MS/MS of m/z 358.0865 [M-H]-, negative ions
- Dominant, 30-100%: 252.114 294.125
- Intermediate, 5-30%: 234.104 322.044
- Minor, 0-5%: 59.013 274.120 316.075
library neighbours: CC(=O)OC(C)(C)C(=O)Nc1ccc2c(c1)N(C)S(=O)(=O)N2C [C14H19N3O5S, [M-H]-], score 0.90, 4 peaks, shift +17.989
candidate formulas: C11H18N7O3PS (+2.3 ppm), C10H11F6N7O (+2.4 ppm), C12H17F4N3O3S (+3.1 ppm), C14H18FN3O5S (-3.7 ppm), C16H20F2NO2PS (+4.8 ppm); 54 CHNOPSFCl formulas within 5 ppm
formula: C14H18FN3O5S
diagnostic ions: 59.013 = acetate or sugar cross-ring ion
groups: ester; amide; aniline nitrogen; sulfonamide; benzene ring; aryl fluoride
smiles: CC(=O)OC(C)(C)C(=O)Nc1cc2c(cc1F)N(C)S(=O)(=O)N2C
instrument: Orbitrap ID-X
collision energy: 15% (normalized)
